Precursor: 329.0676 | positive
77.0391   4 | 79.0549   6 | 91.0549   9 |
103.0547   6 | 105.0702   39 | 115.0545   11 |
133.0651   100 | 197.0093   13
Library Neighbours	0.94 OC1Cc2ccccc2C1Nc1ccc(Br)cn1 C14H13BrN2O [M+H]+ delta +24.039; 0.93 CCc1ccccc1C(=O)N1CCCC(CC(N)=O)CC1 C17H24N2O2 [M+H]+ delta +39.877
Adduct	[M+H]+
Formula	C15H12ClF3N2O
Precursor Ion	C15H13ClF3N2O+
Fragments	197.0093 C6H5ClF3N2+; 133.0651 C9H9O+; 115.0545 C9H7+; 105.0702 C8H9+; 103.0547 C8H7+; 77.0391 C6H5+
Smiles	C1(O)Cc2ccccc2C1Nc1ncc(C(F)(F)F)cc1Cl
Instrument	Bruker timsTOF Pro 2
Collision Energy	40 eV
Ccs	167.7
